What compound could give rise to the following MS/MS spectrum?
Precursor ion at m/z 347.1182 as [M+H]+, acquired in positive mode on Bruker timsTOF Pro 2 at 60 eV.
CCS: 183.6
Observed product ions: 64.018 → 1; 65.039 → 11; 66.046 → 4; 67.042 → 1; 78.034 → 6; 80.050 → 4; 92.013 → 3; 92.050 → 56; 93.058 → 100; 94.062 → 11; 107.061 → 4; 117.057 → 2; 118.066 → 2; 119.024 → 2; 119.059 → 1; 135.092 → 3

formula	C16H18N4O3S
smiles	CCc1noc2ncc(S(=O)(=O)N(CC)Cc3ccccn3)cc12
